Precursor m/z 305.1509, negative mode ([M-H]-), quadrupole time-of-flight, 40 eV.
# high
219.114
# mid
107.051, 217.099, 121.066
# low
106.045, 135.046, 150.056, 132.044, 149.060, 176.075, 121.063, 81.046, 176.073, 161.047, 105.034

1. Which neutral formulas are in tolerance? C16H22N2O4 (+0.7 ppm), C17H18N6 (-3.7 ppm), C11H22F4N2O3 (+5.0 ppm), C14H21F3N2O2 (+8.7 ppm); 24 CHNOPSFCl formulas within 10 ppm
2. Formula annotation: C16H22N2O4
3. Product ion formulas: 219.114 C12H15N2O2-, 217.099 C12H13N2O2-, 107.051 C7H7O-
4. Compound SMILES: Cc1ccc(C(=O)N2CCN(C(C)CC(=O)O)CC2)c(O)c1
5. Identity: 3-[4-(2-hydroxy-4-methylbenzoyl)piperazin-1-yl]butanoic acid
